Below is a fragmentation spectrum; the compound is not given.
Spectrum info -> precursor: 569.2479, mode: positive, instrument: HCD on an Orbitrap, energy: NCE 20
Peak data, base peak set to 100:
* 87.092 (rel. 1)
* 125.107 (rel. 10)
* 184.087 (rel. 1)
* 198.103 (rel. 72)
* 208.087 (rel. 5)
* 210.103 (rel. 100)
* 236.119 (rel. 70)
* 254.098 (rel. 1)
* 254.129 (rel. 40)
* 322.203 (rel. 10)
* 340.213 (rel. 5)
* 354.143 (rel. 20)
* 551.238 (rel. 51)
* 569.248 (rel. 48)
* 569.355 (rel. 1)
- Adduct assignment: [M+H]+
- What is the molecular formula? C29H31F3N6O3
- Which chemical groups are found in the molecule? amide, alcohol, secondary amine, benzene ring, pyridine, pyrrolidine, pyrimidine
- Structure, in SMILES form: C(F)(F)(F)c1cccc(C(=O)NCC(=O)N2CCC(NC3CCC(O)(c4ccc(-c5ncccn5)cn4)CC3)C2)c1
